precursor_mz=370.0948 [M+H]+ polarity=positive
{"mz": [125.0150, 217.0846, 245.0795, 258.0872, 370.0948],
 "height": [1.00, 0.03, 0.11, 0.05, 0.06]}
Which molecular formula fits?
C19H16ClN3O3
Formula, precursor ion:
C19H17ClN3O3+
Propose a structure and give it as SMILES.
O=c1c(NCc2ccccc2Cl)nccn1-c1ccc2c(c1)OCCO2
Instrument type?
Orbitrap ID-X
Energy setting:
NCE 45
